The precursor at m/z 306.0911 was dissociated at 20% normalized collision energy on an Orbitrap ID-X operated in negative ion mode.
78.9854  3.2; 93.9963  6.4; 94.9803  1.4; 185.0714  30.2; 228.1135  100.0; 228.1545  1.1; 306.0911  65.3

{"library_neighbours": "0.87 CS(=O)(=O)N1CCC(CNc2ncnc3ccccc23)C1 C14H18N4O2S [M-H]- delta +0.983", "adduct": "[M-H]-", "formula": "C14H17N3O3S", "fragments": "228.1135 C13H14N3O-; 185.0714 C11H9N2O-; 93.9963 CH4NO2S-", "smiles": "c1ccc(C(=O)N2CCN(S(C)(=O)=O)CC2)c2[nH]ccc12"}
